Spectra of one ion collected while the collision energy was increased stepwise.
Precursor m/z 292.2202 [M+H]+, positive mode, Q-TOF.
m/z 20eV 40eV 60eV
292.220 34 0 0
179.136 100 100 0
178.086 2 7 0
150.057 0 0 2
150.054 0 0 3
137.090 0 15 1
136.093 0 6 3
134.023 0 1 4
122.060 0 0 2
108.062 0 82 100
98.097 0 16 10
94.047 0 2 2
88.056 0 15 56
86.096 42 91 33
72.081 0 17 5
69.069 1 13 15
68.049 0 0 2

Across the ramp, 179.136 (C8H17F2N2+) is the base peak at the low end and 108.062 (C4H8F2N+) at the high end.
Q: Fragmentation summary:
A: 179.136 C8H17F2N2+, 137.090 C5H11F2N2+, 108.062 C4H8F2N+, 98.097 C6H12N+, 88.056 C4H7FN+, 86.096 C5H12N+, 72.081 C4H10N+, 69.069 C5H9+
Q: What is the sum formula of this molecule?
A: C14H27F2N3O
Q: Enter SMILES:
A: C1(CC)CN(C(=O)C(N)C(C)CC)CCN1CC(F)F
